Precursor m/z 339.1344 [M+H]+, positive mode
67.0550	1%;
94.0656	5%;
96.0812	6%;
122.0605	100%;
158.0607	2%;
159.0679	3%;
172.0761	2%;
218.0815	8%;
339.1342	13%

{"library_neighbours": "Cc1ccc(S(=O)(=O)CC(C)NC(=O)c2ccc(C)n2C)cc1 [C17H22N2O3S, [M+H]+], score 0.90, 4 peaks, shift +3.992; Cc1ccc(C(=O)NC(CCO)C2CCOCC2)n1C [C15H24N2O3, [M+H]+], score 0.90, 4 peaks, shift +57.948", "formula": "C19H18N2O4", "groups": "carboxylic acid, amide, benzene ring", "smiles": "Cc1cc(C(=O)Nc2ccc(OCC(=O)O)c3ccccc23)c(C)[nH]1", "instrument": "Bruker timsTOF Pro 2", "collision_energy": "20/40/60 eV combined", "ccs": "187.3"}
